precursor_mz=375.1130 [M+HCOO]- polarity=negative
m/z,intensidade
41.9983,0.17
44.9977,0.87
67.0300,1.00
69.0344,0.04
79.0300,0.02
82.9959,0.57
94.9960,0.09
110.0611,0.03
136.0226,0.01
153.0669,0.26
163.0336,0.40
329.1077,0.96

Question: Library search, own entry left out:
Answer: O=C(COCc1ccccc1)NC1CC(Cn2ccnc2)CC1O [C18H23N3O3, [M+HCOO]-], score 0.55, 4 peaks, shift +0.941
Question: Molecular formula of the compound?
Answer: C16H18N4O2S
Question: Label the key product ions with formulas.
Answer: 329.1077 C16H17N4O2S-; 82.9959 C4H3S-; 67.0300 C3H3N2-
Question: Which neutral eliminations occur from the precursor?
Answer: CH2O2 (formic acid from the adduct) to 329.1077
Question: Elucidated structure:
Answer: c1ccn(C(CNC(=O)Cc2c(C)noc2C)c2cccs2)n1
Question: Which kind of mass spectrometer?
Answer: Orbitrap ID-X, MSn scans merged into one pseudo-MS2
Question: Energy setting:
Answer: merged NCE 15/20/40/60
